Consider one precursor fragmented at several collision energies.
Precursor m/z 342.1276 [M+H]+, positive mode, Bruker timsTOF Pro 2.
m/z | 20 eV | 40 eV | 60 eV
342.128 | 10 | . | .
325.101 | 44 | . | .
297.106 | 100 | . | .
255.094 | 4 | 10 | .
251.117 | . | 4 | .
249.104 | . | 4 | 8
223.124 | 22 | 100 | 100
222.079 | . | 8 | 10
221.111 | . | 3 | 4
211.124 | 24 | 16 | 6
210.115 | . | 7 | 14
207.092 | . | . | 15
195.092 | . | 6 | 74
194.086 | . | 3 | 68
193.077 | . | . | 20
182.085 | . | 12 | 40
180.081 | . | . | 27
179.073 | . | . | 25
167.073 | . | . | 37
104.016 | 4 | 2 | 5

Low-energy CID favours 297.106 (C17H17N2OS+), whereas high-energy CID favours 223.124 (C15H15N2+).
Q: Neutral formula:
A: C18H19N3O2S
Q: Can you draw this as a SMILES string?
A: c1cccc2c1c1cc(NC(=O)CSCC(N)=O)ccc1n2CC
